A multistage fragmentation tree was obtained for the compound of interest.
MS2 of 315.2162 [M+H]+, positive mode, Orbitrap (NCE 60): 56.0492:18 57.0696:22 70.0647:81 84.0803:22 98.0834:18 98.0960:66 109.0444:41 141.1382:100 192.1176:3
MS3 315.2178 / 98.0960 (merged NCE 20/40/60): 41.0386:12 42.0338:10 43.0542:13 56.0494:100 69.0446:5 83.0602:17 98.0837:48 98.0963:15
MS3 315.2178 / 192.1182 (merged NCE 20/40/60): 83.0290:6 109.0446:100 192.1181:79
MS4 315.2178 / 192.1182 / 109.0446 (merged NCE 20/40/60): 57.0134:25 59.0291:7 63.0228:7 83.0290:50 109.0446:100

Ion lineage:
C18H27N4O+, minus C12H15N3O gives C6H12N+
1. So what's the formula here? C18H26N4O
2. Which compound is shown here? 1-{2-[3-(4-methylphenyl)-1,2,4-oxadiazol-5-yl]ethyl}-4-(propan-2-yl)piperazine
3. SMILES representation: Cc1ccc(-c2noc(CCN3CCN(C(C)C)CC3)n2)cc1
